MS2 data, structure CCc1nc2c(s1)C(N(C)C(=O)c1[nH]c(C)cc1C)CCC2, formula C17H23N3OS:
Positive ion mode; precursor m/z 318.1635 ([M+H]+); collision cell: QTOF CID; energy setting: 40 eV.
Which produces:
70.0659 10
85.0111 12
111.0266 3
122.0606 11
128.0531 6
140.0532 44
166.0691 34
168.0845 4
197.1113 100
CCS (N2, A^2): 178.2
